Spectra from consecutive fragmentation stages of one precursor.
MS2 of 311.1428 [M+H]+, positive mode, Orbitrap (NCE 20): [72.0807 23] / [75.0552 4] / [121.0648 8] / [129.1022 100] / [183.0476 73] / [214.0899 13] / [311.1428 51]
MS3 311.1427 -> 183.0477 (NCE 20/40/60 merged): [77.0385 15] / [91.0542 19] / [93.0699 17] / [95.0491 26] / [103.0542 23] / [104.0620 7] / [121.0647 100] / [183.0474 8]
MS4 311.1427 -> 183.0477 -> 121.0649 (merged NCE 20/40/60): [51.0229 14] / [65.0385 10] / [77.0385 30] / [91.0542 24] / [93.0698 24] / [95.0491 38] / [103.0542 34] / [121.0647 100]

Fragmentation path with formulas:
C15H23N2O3S+ -(C6H12N2O)-> C9H11O2S+ -(CH2OS)-> C8H9O+
Give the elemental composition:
C15H22N2O3S
Give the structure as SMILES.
CC(c1ccc(S(C)(=O)=O)cc1)N(C)C(=O)NC1CCC1
